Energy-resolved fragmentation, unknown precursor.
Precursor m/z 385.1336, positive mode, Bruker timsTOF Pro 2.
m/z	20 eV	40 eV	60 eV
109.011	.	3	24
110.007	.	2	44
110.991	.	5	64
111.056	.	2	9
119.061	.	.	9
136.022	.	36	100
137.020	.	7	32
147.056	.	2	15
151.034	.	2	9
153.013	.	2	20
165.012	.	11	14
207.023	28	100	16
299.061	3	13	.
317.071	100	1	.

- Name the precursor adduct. [M+H]+
- Formula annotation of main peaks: 317.071 C14H13N4O3S+; 299.061 C14H11N4O2S+; 165.012 C7H5N2OS+; 153.013 C6H5N2OS+; 147.056 C8H7N2O+
- Anyone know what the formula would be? C19H20N4O3S
- Suggested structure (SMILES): O=C(CCc1nnc(-c2ccsc2)o1)Nc1ccc(OC2CCCC2)nc1
